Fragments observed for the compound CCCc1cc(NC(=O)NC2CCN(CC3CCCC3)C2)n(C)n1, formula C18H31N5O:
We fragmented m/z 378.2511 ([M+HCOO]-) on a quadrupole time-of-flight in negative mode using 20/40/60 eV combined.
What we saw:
HIGH	123.080 138.104 [C7H12N3-] 332.247 [C18H30N5O-]
